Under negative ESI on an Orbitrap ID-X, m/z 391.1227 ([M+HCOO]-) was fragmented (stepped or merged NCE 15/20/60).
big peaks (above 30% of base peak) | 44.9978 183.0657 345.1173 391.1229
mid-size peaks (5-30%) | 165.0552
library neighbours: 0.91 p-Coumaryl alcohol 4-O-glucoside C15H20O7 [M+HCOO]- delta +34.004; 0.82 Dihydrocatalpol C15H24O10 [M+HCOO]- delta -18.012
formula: C15H22O9
class: Lipids and lipid-like molecules > Prenol lipids > Terpene glycosides
smiles: OCC1=CC(O)C2C=COC(OC3OC(CO)C(O)C(O)C3O)C12
name: Aucubin
